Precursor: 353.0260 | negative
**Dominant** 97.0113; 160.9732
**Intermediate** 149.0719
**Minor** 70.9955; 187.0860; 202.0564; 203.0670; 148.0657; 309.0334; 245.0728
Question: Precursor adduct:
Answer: [M-H]-
Question: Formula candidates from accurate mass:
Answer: C19H12Cl2N2O (+1.7 ppm), C14H14N2O5S2 (-3.2 ppm), C13H19ClO5S2 (-8.4 ppm); 155 CHNOPSFCl formulas within 10 ppm
Question: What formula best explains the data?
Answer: C14H14N2O5S2
Question: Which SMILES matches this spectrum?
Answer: CC(=O)Nc1ccc(NS(=O)(=O)c2cc(C)c(C(=O)O)s2)cc1
Question: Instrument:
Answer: Bruker timsTOF Pro 2
Question: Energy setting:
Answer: 40 eV
Question: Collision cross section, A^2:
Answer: 178.6
